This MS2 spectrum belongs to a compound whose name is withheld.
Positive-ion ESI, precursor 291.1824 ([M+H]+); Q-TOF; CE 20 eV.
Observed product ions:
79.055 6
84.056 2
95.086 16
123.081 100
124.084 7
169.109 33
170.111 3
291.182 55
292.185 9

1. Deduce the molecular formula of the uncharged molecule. C15H22N4O2
2. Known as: 4-{bicyclo[4.1.0]heptane-7-carbonyl}-3-(1-methyl-1H-1,2,4-triazol-5-yl)morpholine
3. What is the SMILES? Cn1ncnc1C1COCCN1C(=O)C1C2CCCCC21
